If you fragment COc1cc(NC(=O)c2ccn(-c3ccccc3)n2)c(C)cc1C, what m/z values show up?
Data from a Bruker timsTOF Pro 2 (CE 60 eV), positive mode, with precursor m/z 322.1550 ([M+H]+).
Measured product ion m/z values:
peaks = [(77.0392, 11, "C6H5+"), (89.0391, 28, "C7H5+"), (91.0548, 4, "C7H7+"), (116.0499, 100, "C8H6N+"), (142.0528, 61, "C9H6N2+"), (171.0557, 56, "C10H7N2O+")]
